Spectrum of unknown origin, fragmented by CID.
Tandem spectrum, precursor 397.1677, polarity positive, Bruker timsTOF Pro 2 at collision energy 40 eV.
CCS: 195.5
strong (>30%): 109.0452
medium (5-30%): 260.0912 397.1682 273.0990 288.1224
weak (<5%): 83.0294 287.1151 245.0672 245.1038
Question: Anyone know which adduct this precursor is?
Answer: [M+H]+
Question: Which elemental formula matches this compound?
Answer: C21H21FN4O3
Question: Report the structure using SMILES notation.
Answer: c1cccc(F)c1Cn1c(=O)n2nc(CCC)nc2c2cc(OC)c(OC)cc21
